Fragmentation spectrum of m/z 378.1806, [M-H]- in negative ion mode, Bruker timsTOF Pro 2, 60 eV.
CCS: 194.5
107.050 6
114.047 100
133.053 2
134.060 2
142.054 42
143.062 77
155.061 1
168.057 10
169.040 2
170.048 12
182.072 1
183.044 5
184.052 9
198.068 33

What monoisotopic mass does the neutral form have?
379.1896
Which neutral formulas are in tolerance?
C17H26ClN7O (-2.3 ppm), C22H25N3O3 (-4.5 ppm), C17H25N5O5 (+6.1 ppm), C17H28F3N3OS (-7.0 ppm); 60 CHNOPSFCl formulas within 10 ppm
Which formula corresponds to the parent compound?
C22H25N3O3
Annotate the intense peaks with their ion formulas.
198.068 C11H8N3O-; 170.048 C10H6N2O-; 143.062 C9H7N2-; 142.054 C9H6N2-; 114.047 C9H6-
Substructure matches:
amide; methoxy; benzene ring; pyrazole
Please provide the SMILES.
COc1ccccc1C(CNC(=O)c1c[nH]nc1-c1ccccc1)OC(C)C
